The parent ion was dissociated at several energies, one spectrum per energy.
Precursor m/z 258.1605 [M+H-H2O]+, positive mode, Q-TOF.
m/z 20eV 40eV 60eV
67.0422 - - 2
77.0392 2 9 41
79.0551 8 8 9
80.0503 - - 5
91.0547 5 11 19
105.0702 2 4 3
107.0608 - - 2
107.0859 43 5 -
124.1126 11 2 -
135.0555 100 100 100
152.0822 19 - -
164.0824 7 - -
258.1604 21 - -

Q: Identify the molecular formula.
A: C15H21N3O2
Q: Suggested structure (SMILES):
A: O=C(NCC1(C2(O)CCC2)CC1)c1n[nH]c2c1CCC2
